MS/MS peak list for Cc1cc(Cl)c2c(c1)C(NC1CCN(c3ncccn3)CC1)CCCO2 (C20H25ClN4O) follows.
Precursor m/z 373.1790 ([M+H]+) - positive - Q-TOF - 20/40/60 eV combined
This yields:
108.0563 45
131.0860 103
139.0318 158
145.0656 216
155.0264 63
159.0814 220
160.0891 432
162.1035 154
179.1301 173
195.0584 999
373.1811 53
